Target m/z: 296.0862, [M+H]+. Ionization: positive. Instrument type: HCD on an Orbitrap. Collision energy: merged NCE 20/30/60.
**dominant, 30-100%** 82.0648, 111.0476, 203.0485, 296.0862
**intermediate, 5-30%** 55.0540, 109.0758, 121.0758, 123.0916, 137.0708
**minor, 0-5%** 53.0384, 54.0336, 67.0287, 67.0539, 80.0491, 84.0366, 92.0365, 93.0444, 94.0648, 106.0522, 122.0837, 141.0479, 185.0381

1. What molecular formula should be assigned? C13H14FN3O2S
2. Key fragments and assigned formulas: 123.0916 C7H11N2+; 121.0758 C7H9N2+; 109.0758 C6H9N2+; 94.0648 C6H8N+; 55.0540 C4H7+
3. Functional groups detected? aniline nitrogen; sulfonamide; benzene ring; imidazole; aryl fluoride
4. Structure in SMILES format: O=S(=O)(Nc1ccc(F)cc1)c1cn2c(n1)CCCC2
